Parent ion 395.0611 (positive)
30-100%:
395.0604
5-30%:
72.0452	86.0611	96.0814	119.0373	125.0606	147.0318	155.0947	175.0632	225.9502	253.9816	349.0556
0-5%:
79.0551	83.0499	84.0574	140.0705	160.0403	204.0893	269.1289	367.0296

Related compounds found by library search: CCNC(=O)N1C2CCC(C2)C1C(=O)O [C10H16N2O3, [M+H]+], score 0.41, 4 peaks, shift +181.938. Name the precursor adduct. [M+H]+. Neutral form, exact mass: 394.0528. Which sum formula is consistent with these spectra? C17H19BrN2O4. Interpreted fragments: 349.0556 C16H18BrN2O2+, 253.9816 C10H9BrNO2+, 225.9502 C8H5BrNO2+, 155.0947 C8H13NO2+, 119.0373 C7H5NO+, 96.0814 C6H10N+, 86.0611 C4H8NO+, 72.0452 C3H6NO+. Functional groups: amide, alcohol, nitrile, benzene ring, aryl bromide. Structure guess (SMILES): c1c(C#N)cc(OCC)c(OCC(=O)N2CC(O)(C3CC3)C2)c1Br. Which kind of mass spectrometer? Bruker timsTOF Pro 2. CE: stepped 20/40/60 eV. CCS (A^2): 190.5.
